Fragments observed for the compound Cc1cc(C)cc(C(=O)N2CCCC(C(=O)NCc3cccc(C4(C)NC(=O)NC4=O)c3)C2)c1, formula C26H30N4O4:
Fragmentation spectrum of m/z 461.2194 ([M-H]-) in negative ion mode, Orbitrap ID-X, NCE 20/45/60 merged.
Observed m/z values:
41.9980 / 0.52 CNO-, 148.0761 / 0.10 C9H10NO-, 158.0605 / 0.54 C10H8NO-, 175.0870 / 0.26 C10H11N2O-, 216.1385 / 0.21 C14H18NO-, 259.1444 / 0.33 C15H19N2O2-, 349.1916 / 0.15 C22H25N2O2-, 461.2193 / 1.00 C26H29N4O4-
